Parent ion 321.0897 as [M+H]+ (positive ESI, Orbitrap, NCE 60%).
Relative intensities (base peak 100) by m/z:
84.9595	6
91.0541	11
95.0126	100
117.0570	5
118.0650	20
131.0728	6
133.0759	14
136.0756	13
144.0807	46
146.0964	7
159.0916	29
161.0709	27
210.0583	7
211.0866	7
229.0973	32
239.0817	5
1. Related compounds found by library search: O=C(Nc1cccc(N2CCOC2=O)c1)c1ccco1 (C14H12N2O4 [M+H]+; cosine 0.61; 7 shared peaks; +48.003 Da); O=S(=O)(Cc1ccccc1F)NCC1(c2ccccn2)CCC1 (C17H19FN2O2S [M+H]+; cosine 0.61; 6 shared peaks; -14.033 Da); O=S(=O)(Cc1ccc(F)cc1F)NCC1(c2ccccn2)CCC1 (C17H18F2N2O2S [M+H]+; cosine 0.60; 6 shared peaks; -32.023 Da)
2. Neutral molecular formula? C15H16N2O4S
3. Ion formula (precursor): C15H17N2O4S+
4. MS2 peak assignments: 229.0973 C13H13N2O2+; 144.0807 C10H10N+; 95.0126 C5H3O2+
5. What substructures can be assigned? amide; aniline nitrogen; sulfonamide; benzene ring; furan
6. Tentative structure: Cc1ccc(N2CCCS2(=O)=O)cc1NC(=O)c1ccco1
